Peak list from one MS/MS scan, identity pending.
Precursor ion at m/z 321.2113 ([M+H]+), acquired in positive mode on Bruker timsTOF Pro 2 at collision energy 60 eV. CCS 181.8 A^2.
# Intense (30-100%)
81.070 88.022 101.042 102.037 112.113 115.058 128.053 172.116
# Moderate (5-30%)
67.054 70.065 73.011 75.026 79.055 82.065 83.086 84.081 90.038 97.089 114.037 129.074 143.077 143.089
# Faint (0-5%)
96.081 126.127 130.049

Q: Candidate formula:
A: C17H28N4S
Q: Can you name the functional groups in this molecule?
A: tertiary amine, thioether
Q: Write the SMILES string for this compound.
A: CCC1(CC)CN(Cc2nnc(C3CC3)n2C2CC2)CCS1
